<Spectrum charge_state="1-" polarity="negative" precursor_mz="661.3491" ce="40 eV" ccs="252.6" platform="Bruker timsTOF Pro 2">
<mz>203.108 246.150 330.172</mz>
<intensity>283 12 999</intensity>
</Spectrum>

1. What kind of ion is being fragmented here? [2M-H]-
2. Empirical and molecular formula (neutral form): C19H25NO4
3. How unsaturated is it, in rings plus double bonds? 8
4. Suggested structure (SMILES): O=C(O)CC1CN(C(=O)C2CCC(c3ccccc3)CC2)CCO1
